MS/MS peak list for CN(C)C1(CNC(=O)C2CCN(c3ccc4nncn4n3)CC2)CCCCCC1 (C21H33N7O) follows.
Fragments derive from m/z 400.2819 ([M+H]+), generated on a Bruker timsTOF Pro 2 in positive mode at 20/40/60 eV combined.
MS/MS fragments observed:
pico 67.054 intens. 8 (C5H7+)
pico 109.102 intens. 11 (C8H13+)
pico 148.062 intens. 39 (C6H6N5+)
pico 202.109 intens. 37 (C10H12N5+)
pico 230.104 intens. 34 (C11H12N5O+)
pico 247.130 intens. 25 (C11H15N6O+)
pico 355.224 intens. 100 (C19H27N6O+)
pico 400.283 intens. 65 (C21H34N7O+)
